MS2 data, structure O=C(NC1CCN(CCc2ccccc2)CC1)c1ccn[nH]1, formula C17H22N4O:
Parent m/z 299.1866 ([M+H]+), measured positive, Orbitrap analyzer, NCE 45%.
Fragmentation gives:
105.070|100, 188.143|53, 150.066|6, 95.024|5, 178.098|5, 134.096|4, 84.080|3, 146.097|3, 94.040|3
